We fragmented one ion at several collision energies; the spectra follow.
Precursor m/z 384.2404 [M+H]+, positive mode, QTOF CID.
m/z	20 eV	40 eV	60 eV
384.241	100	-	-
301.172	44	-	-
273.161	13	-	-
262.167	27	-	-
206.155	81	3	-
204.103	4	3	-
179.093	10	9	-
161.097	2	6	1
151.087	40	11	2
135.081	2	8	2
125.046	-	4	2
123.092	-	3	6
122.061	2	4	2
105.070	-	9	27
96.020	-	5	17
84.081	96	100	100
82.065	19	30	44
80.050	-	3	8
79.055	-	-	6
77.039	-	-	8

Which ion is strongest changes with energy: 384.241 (C21H30N5O2+) at the low end, 84.081 (C5H10N+) at the high end.
- Give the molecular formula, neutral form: C21H29N5O2
- Give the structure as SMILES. Cc1cccc(C)c1OC1CCN(C(=O)c2cn(C3CCNCC3)nn2)CC1
